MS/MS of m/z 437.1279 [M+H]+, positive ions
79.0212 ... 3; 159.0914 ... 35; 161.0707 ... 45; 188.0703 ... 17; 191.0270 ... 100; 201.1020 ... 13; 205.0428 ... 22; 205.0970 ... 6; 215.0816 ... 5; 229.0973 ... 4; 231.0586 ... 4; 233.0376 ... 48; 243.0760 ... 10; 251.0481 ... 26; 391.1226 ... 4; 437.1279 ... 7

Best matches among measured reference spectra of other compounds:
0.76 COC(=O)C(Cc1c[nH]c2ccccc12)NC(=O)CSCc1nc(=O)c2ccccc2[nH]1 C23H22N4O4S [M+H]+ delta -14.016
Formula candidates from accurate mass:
C22H20N4O4S (+0.2 ppm), C12H18F2N10O4S (+1.1 ppm), C25H16F4N2O (+1.7 ppm), C17H15F3N8O3 (-3.0 ppm), C15H22F6N4S2 (+3.7 ppm); 129 CHNOPSFCl formulas within 5 ppm
Elemental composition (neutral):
C22H20N4O4S
Report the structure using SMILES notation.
O=C(CCSc1nc(=O)c2ccccc2[nH]1)NC(Cc1c[nH]c2ccccc12)C(=O)O
Instrument:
Orbitrap ID-X
CE:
30% (normalized)
